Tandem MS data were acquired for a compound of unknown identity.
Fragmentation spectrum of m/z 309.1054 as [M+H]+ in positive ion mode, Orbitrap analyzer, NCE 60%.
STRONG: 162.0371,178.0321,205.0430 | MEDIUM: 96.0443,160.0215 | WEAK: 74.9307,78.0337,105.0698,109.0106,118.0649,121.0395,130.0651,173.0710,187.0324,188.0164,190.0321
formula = C18H16N2OS
smiles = CC(NC(=O)c1ccc(-c2cccs2)nc1)c1ccccc1
name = N-(1-PHENYLETHYL)-6-(THIOPHEN-2-YL)PYRIDINE-3-CARBOXAMIDE
